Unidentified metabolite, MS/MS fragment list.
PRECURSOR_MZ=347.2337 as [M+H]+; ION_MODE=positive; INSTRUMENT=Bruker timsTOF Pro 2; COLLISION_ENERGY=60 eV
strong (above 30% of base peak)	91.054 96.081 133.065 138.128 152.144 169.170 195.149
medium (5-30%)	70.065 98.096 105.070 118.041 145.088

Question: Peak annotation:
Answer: 169.170 C10H21N2+; 152.144 C10H18N+; 91.054 C7H7+
Question: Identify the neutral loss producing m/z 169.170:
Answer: C10H10O3
Question: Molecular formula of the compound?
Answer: C20H30N2O3
Question: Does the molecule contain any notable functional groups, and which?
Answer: amide, alcohol, methoxy, tertiary amine, benzene ring, piperidine, pyrrolidine
Question: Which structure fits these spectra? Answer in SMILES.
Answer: COc1cccc(CC(O)C(=O)N2CCC(C3CCN(C)CC3)C2)c1
Question: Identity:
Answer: 2-hydroxy-3-(3-methoxyphenyl)-1-[3-(1-methylpiperidin-4-yl)pyrrolidin-1-yl]propan-1-one
